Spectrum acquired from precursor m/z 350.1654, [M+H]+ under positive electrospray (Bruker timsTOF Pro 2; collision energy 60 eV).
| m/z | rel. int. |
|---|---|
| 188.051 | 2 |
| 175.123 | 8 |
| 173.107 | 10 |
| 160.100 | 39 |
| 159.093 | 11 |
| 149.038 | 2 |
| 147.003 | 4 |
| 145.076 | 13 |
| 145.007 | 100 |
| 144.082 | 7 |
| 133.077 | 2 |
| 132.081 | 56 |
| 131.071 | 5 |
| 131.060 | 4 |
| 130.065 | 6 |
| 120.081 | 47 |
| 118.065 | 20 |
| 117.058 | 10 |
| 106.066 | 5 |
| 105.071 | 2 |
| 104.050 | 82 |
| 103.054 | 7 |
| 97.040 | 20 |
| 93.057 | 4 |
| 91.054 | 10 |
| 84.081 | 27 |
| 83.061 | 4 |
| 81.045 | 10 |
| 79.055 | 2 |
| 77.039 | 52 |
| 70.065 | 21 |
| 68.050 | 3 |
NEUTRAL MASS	349.1572
FORMULA	C16H23N5O2S
GROUPS	tertiary amine; aniline nitrogen; sulfonamide; benzene ring; piperazine; pyrazole
SMILES	Cn1cc(S(=O)(=O)NCCN2CCN(c3ccccc3)CC2)cn1
